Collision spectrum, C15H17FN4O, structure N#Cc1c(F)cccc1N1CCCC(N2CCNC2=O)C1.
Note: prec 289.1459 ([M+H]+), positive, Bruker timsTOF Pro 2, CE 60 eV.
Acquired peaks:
Moderate, 5-30%: 100.019 [C7H2N+] 120.025 [C7H3FN+] 134.042 [C8H5FN+] 148.033 155.036 162.062 174.065 175.068 [C10H8FN2+]. Major, >30%: 127.029 [C8H3N2+] 135.048 [C8H6FN+] 147.037 [C8H4FN2+] 148.056 [C9H7FN+] 149.052 [C8H6FN2+] 161.058 185.064 [C12H8FN+] 187.067 [C11H8FN2+].
